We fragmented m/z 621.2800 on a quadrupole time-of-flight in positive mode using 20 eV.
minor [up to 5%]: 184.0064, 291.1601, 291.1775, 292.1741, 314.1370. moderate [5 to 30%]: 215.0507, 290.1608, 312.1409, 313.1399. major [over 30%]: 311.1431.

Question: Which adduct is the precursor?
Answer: [2M+H]+
Question: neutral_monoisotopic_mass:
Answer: 310.1351
Question: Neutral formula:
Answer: C15H22N2O3S
Question: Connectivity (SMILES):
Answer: CN(C(=O)c1ncccc1S(C)(=O)=O)C1CCCCCC1
